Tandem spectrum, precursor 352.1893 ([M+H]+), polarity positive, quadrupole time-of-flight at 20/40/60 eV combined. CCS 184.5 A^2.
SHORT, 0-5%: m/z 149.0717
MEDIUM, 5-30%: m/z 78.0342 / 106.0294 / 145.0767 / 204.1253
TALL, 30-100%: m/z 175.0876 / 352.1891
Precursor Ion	C18H22N7O+
Fragments	175.0876 C10H11N2O+, 145.0767 C9H9N2+, 78.0342 C5H4N+
Formula	C18H21N7O
Rdbe	12
Smiles	CCCc1cc(N2CCN(C(=O)c3ccccn3)CC2)n2ncnc2n1
